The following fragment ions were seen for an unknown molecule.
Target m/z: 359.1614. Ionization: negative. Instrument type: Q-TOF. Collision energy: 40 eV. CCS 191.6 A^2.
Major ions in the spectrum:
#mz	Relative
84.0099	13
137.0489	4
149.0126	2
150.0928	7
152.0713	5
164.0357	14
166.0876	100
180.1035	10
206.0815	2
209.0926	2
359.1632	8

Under [M-H]-, neutral M equals 359.1614 + 1.0073 = 360.1687 Da.
10 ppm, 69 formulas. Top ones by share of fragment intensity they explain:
C19H24N2O5 +0.4 ppm, 100%
C12H24N8O3S -1.5 ppm, 100%
C16H25FN2O6 -2.7 ppm, 100%
Parsimony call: C19H24N2O5 (+0.4 ppm, RDBE 9) beats C12H24N8O3S, which covers the fragments equally but needs more heteroatom kinds.
Fragment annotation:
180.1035 C10H14NO2-, loss of C9H9NO3
166.0876 C9H12NO2-, loss of C10H11NO3
164.0357 C8H6NO3-, loss of C11H17NO2
152.0713 C8H10NO2-, loss of C11H13NO3
150.0928 C9H12NO-, loss of C10H11NO4
137.0489 C7H7NO2-, loss of C12H16NO3
84.0099 C3H2NO2-, loss of C16H21NO3
Our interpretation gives N-(3,5-dimethoxyphenyl)-2-{1,3-dioxo-2-azaspiro[4.5]decan-2-yl}acetamide (C19H24N2O5): COc1cc(NC(=O)CN2C(=O)CC3(CCCCC3)C2=O)cc(OC)c1
